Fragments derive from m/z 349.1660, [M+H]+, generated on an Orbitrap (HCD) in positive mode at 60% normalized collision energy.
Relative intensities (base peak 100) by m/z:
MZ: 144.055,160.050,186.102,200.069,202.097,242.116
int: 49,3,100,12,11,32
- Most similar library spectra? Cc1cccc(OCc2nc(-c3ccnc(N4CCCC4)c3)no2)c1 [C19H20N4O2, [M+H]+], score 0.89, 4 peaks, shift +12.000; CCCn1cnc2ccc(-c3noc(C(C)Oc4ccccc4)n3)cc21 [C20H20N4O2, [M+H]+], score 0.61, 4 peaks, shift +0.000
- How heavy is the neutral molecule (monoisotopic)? 348.1586
- Proposed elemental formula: C20H20N4O2
- Any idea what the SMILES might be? CCCn1cnc2cc(-c3noc(COc4cccc(C)c4)n3)ccc21
- Annotated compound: 5-{5-[(3-METHYLPHENOXY)METHYL]-1,2,4-OXADIAZOL-3-YL}-1-PROPYL-1H-1,3-BENZODIAZOLE
